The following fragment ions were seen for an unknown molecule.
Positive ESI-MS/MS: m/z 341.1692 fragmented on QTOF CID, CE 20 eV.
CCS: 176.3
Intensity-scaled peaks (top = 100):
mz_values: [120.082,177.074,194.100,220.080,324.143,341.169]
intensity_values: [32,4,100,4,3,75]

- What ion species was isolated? [M+H]+
- Elemental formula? C20H24N2OS
- Write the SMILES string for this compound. NC(Cc1ccccc1)C(=O)N1CCC(CSc2ccccc2)C1
